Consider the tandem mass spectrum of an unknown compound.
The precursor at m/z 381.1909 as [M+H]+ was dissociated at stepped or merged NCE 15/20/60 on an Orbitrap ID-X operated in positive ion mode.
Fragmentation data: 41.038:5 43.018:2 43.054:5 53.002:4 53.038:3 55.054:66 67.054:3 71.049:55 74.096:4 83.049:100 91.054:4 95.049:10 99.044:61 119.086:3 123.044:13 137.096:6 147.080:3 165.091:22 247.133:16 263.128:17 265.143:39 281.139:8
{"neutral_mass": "380.1835", "precursor_ion": "C20H29O7+", "fragments": "265.143 C15H21O4+, 263.128 C15H19O4+, 247.133 C15H19O3+, 165.091 C10H13O2+, 99.044 C5H7O2+, 83.049 C5H7O+, 71.049 C4H7O+, 55.054 C4H7+", "formula": "C20H28O7", "rdbe": "7", "class": "Monoterpenoids", "np_class": "Terpenoids / Sesquiterpenoids", "groups": "ester; ketone; alcohol", "smiles": "CC=C(C)C(=O)OC1C=C(CO)C(=O)C(OC(=O)C(C)=CCO)C1C(C)C", "reported_from": "Sphaeranthus confertifolius"}
